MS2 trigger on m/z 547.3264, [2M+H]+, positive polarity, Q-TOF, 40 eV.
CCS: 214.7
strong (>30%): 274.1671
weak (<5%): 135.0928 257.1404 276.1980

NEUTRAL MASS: 273.1590
FORMULA: C14H19N5O
SMILES: CCn1ccnc(NCC2CCc3nccn3C2)c1=O
NAME: 1-ethyl-3-[({5H,6H,7H,8H-imidazo[1,2-a]pyridin-6-yl}methyl)amino]-1,2-dihydropyrazin-2-one
